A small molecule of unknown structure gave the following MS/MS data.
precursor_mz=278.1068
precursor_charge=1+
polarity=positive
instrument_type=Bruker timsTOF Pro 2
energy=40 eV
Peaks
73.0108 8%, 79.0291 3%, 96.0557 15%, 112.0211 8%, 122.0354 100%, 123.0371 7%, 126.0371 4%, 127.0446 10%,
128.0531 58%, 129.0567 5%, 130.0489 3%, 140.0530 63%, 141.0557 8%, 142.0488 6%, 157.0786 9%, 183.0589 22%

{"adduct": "[M+H]+", "formula": "C12H15N5OS", "smiles": "Cc1cnc(C(C)CNC(=O)Nc2cccnn2)s1"}
